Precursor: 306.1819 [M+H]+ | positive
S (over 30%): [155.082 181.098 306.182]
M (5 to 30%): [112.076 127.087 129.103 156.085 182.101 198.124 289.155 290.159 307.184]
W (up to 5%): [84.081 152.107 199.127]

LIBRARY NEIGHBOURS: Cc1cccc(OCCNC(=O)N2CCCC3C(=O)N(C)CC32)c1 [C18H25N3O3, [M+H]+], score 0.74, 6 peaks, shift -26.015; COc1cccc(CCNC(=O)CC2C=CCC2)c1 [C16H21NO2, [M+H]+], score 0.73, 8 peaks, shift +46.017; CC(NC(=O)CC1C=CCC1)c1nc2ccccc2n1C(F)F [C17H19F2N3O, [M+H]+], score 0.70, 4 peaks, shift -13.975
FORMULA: C16H23N3O3
PRECURSOR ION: C16H24N3O3+
FRAGMENTS: 289.155 C16H21N2O3+; 198.124 C9H16N3O2+; 181.098 C9H13N2O2+; 155.082 C7H11N2O2+; 129.103 C6H13N2O+; 127.087 C6H11N2O+; 112.076 C6H10NO+; 84.081 C5H10N+
DIAGNOSTIC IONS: 84.081 = tetrahydropyridinium (piperidine type)
SMILES: Cc1cccc(OCCNC(=O)N2CCCC(C(N)=O)C2)c1
INSTRUMENT: Bruker timsTOF Pro 2
COLLISION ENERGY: 20 eV
CCS: 174.1
